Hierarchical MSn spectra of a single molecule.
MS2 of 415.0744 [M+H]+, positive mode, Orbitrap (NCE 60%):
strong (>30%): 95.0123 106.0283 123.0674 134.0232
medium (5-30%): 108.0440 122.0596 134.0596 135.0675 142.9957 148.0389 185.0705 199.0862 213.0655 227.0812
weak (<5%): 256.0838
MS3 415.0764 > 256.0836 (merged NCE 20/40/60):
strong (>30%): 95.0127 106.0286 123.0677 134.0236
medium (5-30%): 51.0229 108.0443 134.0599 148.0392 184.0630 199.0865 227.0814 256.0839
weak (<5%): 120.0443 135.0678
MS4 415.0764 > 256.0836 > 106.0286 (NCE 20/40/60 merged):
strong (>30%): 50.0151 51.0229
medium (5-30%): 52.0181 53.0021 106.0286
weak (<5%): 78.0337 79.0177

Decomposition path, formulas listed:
C20H16FN2O5S+ -(C6H4FO2S)-> C14H12N2O3+ -(C8H8NO2)-> C6H4NO+
Question: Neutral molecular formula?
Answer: C20H15FN2O5S
Question: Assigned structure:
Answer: N(c1ccc(OC)cc1)c1oc(-c2ccco2)nc1S(=O)(=O)c1ccc(F)cc1
